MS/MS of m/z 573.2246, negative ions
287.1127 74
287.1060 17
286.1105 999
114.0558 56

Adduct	[2M-H]-
Formula	C16H17NO4
Precursor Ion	C32H33N2O8-
Fragments	286.1105 C16H16NO4-; 114.0558 C5H8NO2-
Smiles	Cc1ccc2c(CC(=O)N3CCCC3C(=O)O)coc2c1
Name	1-[2-(6-methyl-1-benzofuran-3-yl)acetyl]pyrrolidine-2-carboxylic acid
Instrument	Bruker timsTOF Pro 2
Collision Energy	20 eV
Ccs	230.0
